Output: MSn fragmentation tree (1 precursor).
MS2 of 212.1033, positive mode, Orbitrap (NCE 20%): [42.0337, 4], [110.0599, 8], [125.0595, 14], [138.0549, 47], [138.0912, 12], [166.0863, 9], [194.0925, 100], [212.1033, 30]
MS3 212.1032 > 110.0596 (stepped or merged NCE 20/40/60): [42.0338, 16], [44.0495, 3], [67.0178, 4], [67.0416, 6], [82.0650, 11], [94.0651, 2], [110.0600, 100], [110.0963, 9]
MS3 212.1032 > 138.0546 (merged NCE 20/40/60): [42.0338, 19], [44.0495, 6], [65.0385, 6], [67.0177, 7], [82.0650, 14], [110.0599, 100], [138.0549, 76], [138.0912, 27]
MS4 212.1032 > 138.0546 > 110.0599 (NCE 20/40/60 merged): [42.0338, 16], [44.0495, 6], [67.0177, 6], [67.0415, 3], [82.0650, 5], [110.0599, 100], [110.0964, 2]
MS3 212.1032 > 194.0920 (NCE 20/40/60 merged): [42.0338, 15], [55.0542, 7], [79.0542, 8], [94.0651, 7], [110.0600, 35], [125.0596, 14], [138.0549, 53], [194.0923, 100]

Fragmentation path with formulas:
C9H14N3O3+ -(H2O)-> C9H12N3O2+
What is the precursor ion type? [M+H]+. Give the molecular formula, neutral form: C9H13N3O3. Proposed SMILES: Cn1cc(C2OCCCC2C(=O)O)nn1.
